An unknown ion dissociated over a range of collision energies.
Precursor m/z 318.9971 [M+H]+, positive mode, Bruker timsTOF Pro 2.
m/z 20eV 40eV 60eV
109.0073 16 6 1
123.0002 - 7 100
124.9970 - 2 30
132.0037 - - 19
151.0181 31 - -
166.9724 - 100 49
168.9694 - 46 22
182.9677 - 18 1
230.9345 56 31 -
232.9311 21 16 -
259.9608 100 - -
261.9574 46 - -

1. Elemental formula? C11H11ClN2O3S2
2. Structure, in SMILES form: NC(=O)CCNS(=O)(=O)c1cc2cc(Cl)ccc2s1
